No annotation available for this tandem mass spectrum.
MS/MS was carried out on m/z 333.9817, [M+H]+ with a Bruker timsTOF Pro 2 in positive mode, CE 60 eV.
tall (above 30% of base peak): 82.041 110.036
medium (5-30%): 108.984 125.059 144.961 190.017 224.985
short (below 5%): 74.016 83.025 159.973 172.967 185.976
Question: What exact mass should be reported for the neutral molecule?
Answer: 332.9742
Question: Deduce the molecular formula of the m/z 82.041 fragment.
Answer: C3H4N3+
Question: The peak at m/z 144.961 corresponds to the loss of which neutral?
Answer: C5H7N3O3S
Question: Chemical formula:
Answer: C11H9Cl2N3O3S
Question: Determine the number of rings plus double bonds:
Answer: 8
Question: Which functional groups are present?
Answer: methoxy; aniline nitrogen; sulfonamide; benzene ring; pyrimidine; aryl chloride
Question: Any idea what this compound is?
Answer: 2,3-dichloro-N-(5-methoxypyrimidin-2-yl)benzene-1-sulfonamide
Question: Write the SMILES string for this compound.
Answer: COc1cnc(NS(=O)(=O)c2cccc(Cl)c2Cl)nc1
